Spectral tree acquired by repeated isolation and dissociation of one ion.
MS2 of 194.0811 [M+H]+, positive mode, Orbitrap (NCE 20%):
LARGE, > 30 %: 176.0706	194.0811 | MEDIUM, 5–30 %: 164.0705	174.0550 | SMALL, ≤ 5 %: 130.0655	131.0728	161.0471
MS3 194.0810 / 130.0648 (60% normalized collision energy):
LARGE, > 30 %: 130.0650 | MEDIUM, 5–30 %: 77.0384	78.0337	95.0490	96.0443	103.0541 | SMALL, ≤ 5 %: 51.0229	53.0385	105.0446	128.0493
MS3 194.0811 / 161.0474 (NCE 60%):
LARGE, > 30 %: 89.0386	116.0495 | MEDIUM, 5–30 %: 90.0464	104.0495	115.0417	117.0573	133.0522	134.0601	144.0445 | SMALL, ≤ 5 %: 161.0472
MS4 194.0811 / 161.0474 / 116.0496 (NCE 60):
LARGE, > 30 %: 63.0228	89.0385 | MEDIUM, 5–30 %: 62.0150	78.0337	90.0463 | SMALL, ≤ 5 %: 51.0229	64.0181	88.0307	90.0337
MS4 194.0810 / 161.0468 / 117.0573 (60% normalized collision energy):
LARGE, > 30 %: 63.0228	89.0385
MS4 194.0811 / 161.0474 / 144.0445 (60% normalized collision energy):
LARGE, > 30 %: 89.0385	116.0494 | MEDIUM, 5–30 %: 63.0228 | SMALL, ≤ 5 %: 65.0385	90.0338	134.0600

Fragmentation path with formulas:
C10H12NO3+, minus CH4O3 gives C9H8N+
C10H12NO3+, minus CH5O gives C9H7NO2+, minus CHO2 gives C8H6N+
C10H12NO3+, minus CH5O gives C9H7NO2+, minus CO2 gives C8H7N+
C10H12NO3+, minus CH5O gives C9H7NO2+, minus HO gives C9H6NO+
formula	C10H11NO3
smiles	c1(C2CCCO2)cc(C(=O)O)ccn1
name	2-(Oxolan-2-yl)pyridine-4-carboxylic acid
